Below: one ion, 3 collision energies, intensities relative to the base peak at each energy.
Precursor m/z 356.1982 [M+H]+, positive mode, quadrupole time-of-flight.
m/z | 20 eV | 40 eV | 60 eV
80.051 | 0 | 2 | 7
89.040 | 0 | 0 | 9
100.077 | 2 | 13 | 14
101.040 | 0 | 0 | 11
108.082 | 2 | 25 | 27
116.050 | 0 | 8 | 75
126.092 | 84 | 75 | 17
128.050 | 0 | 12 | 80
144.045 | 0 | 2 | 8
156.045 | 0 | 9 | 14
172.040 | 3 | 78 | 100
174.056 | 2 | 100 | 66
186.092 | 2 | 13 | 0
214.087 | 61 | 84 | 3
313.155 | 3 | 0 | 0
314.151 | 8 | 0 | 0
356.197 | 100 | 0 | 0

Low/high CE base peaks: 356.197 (C20H26N3O3+) / 172.040 (C10H6NO2+).
Predicted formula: C20H25N3O3. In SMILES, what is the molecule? C(=O)(c1cc2ccccc2nc1OCCC)N1CC(N2CCC(O)C2)C1.
